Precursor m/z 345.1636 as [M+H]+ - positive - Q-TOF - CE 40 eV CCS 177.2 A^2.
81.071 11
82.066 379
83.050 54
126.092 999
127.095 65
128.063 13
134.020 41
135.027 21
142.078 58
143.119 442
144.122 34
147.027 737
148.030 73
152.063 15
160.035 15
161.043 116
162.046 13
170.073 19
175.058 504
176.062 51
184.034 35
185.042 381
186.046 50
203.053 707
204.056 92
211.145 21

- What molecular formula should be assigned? C19H24N2O2S
- Elucidated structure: NC(=O)CC1CCN(C(=O)CCCc2csc3ccccc23)CC1
